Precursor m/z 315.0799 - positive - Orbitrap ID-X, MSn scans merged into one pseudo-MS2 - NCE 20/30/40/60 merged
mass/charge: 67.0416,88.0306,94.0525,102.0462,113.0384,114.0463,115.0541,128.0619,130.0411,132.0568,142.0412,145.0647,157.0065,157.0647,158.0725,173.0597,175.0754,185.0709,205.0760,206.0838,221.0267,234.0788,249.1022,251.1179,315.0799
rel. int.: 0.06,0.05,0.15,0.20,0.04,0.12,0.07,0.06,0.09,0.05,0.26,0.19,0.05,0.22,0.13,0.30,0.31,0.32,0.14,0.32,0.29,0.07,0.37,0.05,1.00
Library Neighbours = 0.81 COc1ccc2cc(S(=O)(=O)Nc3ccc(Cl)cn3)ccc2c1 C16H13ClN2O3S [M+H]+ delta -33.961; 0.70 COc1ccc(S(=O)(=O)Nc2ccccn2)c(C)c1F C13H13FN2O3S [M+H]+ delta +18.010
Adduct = [M+H]+
Neutral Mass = 314.0725
Formula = C16H14N2O3S
Fragments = 221.0267 C11H9O3S+, 157.0647 C11H9O+, 142.0412 C10H6O+
Rdbe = 11
Groups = methoxy; sulfonamide; benzene ring; pyridine
Smiles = COc1ccc2cc(S(=O)(=O)Nc3ccccn3)ccc2c1
